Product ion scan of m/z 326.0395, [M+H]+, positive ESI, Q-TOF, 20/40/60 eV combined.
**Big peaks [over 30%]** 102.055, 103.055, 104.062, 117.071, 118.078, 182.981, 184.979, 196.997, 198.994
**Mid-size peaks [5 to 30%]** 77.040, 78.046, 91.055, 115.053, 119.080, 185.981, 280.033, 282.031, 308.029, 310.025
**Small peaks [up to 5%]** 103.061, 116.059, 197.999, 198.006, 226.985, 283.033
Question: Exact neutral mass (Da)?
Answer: 325.0314
Question: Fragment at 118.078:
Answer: C9H10+
Question: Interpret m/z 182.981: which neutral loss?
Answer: C6H9NO3
Question: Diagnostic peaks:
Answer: 91.055 = benzyl/tropylium, 77.040 = phenyl
Question: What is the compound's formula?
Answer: C14H16BrNO3
Question: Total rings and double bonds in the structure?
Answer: 7
Question: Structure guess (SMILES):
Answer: Cc1cc(CCC(=O)NC2(C(=O)O)CC2)ccc1Br
Question: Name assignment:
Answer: 1-[3-(4-bromo-3-methylphenyl)propanamido]cyclopropane-1-carboxylic acid
